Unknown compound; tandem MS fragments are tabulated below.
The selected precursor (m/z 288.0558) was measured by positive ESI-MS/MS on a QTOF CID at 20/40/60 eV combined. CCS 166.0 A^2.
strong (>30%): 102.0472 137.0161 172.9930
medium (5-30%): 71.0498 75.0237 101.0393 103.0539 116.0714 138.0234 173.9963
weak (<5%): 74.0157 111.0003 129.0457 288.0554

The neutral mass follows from [M+H]+ as 288.0558 - 1.0073 = 287.0485 Da.
Only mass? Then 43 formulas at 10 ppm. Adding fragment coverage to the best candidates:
C7H12F2N3O5P +0.9 ppm, 80%
C13H15Cl2NO2 +1.9 ppm, 90%
C12H15ClNO3P +2.5 ppm, 93%
C9H7F2N5O4 +6.7 ppm, 77%
C6H12Cl2FN7O +7.3 ppm, 83%
Parsimony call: C13H15Cl2NO2 (+1.9 ppm, RDBE 6) beats C12H15ClNO3P, which covers the fragments equally but needs more heteroatom kinds.
The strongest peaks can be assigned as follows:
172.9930 C8H7Cl2+, loss of C5H9NO2
137.0161 C8H6Cl+, loss of C5H10ClNO2
116.0714 C5H10NO2+, loss of C8H6Cl2
102.0472 C8H6+, loss of C5H10Cl2NO2
101.0393 C8H5+, loss of C5H11Cl2NO2
Pretty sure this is N-[1-(3,4-dichlorophenyl)ethyl]oxolane-2-carboxamide, C13H15Cl2NO2, SMILES C1(C(=O)NC(C)c2ccc(Cl)c(Cl)c2)CCCO1.
